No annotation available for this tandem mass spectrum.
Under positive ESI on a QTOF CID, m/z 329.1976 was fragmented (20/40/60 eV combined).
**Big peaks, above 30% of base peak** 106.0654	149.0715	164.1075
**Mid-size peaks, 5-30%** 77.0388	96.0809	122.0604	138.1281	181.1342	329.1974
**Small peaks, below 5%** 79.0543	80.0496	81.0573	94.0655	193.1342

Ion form [M+H]+; neutral M computed as 329.1976 - 1.0073 = 328.1903.
Neutral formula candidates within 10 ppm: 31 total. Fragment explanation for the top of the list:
C18H24N4O2 +1.2 ppm, 100%
C15H25FN4O3 -2.3 ppm, 100%
C16H29N2O3P -3.8 ppm, 100%
Fragment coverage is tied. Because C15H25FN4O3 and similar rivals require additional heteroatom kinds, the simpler C18H24N4O2 is chosen (+1.2 ppm; RDBE 9).
With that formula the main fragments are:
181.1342 C10H17N2O+, loss of C8H8N2O
164.1075 C10H14NO+, loss of C8H11N3O
149.0715 C8H9N2O+, loss of C10H16N2O
138.1281 C9H16N+, loss of C9H9N3O2
122.0604 C7H8NO+, loss of C11H17N3O
106.0654 C7H8N+, loss of C11H17N3O2
96.0809 C6H10N+, loss of C12H15N3O2
Fragment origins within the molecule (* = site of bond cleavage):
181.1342 *NC(=O)c1cc(C)n(C(C)C)c1C
164.1075 *C(=O)c1cc(C)n(C(C)C)c1C
149.0715 *Cc1ccc(NC(N)=O)cc1
138.1281 *c1cc(C)n(C(C)C)c1C
Taken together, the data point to N-{[4-(carbamoylamino)phenyl]methyl}-2,5-dimethyl-1-(propan-2-yl)-1H-pyrrole-3-carboxamide (C18H24N4O2; Cc1cc(C(=O)NCc2ccc(NC(N)=O)cc2)c(C)n1C(C)C).
